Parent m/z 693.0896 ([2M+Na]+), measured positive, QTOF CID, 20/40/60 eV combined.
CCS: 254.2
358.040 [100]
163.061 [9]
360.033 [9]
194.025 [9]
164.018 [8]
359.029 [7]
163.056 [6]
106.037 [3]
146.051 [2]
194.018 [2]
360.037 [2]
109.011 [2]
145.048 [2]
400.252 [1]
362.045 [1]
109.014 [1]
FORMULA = C13H13N5O2S2
FRAGMENTS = 358.040 C13H13N5NaO2S2+; 106.037 C3H5N3Na+
SMILES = Cc1nnc(SCc2ncc(-c3cccs3)o2)n1CC(N)=O
